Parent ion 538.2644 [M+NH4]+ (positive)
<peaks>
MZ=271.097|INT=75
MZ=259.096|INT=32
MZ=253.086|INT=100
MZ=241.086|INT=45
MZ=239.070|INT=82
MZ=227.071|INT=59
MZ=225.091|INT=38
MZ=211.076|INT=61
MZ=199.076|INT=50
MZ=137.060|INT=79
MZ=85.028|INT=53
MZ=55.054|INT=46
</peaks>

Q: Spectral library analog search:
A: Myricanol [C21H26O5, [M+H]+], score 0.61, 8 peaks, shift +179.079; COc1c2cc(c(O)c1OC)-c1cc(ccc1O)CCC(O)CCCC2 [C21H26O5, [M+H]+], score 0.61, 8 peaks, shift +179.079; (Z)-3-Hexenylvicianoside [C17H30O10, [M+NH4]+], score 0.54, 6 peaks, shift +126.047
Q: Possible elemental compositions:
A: C27H36O10 (-0.5 ppm), C32H32N4OS (+1.7 ppm), C20H41O13P (+4.0 ppm); 168 CHNOPSFCl formulas within 5 ppm
Q: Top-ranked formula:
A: C27H36O10
Q: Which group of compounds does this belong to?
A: Phenylpropanoids and polyketides > Diarylheptanoids > Cyclic diarylheptanoids
Q: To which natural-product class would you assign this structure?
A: Shikimates and Phenylpropanoids / Diarylheptanoids / Biaryl type diarylheptanoids
Q: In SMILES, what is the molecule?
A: COc1c2cc(c(OC3OC(CO)C(O)C(O)C3O)c1OC)CCCCC(O)CCc1ccc(O)c-2c1
Q: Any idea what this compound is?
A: Myricanol-15-glucoside
Q: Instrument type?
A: Orbitrap ID-X
Q: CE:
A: 60% (normalized)
